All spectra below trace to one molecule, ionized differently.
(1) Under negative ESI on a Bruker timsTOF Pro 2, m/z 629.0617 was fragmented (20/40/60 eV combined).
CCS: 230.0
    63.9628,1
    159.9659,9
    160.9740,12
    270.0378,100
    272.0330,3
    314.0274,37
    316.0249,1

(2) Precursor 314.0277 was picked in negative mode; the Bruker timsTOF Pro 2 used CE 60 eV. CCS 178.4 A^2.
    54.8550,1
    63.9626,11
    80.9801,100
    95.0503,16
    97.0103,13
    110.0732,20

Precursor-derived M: 315.0345 from 629.0617 as [2M-H]-; 315.0350 from 314.0277 as [M-H]-.
What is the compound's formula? C11H13N3O4S2. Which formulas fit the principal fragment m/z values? from the [2M-H]- precursor, 314.0274 C11H12N3O4S2-, 270.0378 C10H12N3O2S2-, 160.9740 C5H5O2S2-. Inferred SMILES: Cc1cc(S(=O)(=O)N(C)c2ccn(C)n2)sc1C(=O)O.
